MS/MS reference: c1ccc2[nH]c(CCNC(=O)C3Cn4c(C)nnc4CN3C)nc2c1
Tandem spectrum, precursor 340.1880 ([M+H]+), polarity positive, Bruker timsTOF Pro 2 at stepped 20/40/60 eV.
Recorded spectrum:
'84.054' '3'
'97.073' '4'
'110.072' '5'
'125.081' '4'
'132.069' '3'
'133.077' '4'
'145.077' '28'
'151.099' '20'
'162.104' '2'
'169.110' '2'
'179.094' '3'
'188.083' '3'
'196.120' '9'
'208.120' '6'
'340.190' '100'
CCS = 175.7
